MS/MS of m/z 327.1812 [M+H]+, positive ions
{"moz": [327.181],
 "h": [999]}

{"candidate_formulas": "C14H27FO7 (-0.5 ppm), C18H22N4O2 (-1.1 ppm), C12H28Cl2N6 (-4.1 ppm); 17 CHNOPSFCl formulas within 5 ppm", "formula": "C18H22N4O2", "instrument": "Orbitrap ID-X", "collision_energy": "20% (normalized)"}
